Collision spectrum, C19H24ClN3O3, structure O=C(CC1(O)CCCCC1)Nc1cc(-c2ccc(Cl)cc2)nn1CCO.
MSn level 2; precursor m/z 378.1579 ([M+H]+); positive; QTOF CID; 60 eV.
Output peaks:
79.055/105
81.070/256
87.044/154
95.086/431
99.081/65
111.000/61
132.069/72
152.027/168
159.080/80
170.072/66
177.023/317
184.088/80
185.095/84
194.049/1000
220.065/133
238.076/276
Ion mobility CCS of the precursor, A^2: 186.1
